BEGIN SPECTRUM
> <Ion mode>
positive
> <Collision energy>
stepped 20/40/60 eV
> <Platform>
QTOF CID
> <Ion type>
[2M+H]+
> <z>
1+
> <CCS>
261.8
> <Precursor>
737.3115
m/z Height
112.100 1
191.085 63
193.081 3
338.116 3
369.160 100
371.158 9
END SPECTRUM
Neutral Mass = 368.1518
Formula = C16H24N4O4S
Precursor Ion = C32H49N8O8S2+
Smiles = CNC(=O)c1cccc(NC(=O)CN2CCCN(S(C)(=O)=O)CC2)c1
